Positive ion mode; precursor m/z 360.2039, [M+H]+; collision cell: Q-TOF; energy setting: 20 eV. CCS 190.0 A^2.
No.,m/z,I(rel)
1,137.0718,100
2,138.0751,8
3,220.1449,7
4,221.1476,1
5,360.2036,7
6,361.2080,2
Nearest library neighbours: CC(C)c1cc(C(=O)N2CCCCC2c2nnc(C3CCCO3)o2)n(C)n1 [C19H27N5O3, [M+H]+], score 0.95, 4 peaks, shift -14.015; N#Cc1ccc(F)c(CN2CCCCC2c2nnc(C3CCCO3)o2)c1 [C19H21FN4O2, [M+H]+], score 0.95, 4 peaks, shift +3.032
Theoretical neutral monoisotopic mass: 359.1957
Empirical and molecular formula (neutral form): C18H25N5O3
Rings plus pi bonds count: 9
Contained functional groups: amide, piperidine, pyrazole
Proposed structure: CCc1nn(C)cc1C(=O)N1CCCCC1c1nnc(C2CCCO2)o1
